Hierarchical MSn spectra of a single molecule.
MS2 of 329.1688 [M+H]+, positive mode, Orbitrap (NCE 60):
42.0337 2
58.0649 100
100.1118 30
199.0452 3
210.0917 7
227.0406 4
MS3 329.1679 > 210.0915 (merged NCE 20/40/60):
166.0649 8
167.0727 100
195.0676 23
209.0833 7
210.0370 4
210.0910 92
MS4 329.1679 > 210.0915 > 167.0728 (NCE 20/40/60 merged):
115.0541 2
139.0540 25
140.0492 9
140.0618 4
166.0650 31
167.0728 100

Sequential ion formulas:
C19H25N2OS+ -(C5H13NS)-> C14H12NO+ -(C2H3O)-> C12H9N+
1. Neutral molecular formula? C19H24N2OS
2. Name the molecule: Levomepromazine
3. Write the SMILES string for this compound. COc1ccc2c(c1)N(CC(C)CN(C)C)c1ccccc1S2
